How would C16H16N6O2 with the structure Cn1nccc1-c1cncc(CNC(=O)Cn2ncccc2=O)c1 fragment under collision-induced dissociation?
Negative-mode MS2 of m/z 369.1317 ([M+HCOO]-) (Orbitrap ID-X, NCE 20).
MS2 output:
109.0401 1.00 / 323.1259 0.77 / 44.9976 0.74 / 213.0775 0.09 / 81.0215 0.05 / 95.0245 0.03 / 301.1281 0.03 / 82.0292 0.03 / 185.0825 0.03 / 41.9980 0.03
